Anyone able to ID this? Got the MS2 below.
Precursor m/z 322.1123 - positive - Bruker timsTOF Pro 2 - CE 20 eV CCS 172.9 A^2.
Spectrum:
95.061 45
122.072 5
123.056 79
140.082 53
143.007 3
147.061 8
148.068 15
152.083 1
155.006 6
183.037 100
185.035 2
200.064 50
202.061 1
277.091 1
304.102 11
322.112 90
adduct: [M+H]+
formula: C16H17ClFN3O
groups: amide, benzene ring, pyrazole, aryl fluoride, aryl chloride
smiles: Cc1cc(CC(=O)NCC2(c3ccc(F)cc3Cl)CC2)n[nH]1
